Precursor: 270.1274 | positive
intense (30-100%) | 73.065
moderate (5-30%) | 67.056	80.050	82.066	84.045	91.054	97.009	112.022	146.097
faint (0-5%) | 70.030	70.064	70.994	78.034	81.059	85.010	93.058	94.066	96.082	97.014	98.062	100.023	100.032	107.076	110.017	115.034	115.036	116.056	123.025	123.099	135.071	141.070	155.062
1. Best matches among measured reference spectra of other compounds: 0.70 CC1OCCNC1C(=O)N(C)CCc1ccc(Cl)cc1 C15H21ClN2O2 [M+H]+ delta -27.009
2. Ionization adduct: [M+H]+
3. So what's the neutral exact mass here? 269.1198
4. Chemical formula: C12H19N3O2S
5. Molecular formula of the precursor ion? C12H20N3O2S+
6. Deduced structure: CCc1nnsc1C(=O)N1CC(C)OC(C)(C)C1
7. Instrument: Bruker timsTOF Pro 2
8. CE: 60 eV
9. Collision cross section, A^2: 163.1
